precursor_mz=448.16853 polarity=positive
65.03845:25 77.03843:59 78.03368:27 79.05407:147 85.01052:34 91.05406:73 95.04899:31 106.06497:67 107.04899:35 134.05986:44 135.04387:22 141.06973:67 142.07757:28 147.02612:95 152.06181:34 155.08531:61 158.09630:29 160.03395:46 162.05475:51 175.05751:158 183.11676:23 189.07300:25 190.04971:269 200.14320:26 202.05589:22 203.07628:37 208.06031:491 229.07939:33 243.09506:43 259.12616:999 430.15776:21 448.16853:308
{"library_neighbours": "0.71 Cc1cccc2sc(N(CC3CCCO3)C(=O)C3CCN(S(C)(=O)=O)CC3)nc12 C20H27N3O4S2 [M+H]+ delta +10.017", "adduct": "[M+H]+", "neutral_mass": "447.1617", "formula": "C25H25N3O3S", "smiles": "s1c(NC(=O)c2cc3c([nH]c2=O)CCCC3=O)nc(-c2ccc3c(c2)CCCC3)c1CC", "instrument": "Orbitrap ID-X, MSn scans merged into one pseudo-MS2", "collision_energy": "NCE 20/40/45/60 merged"}
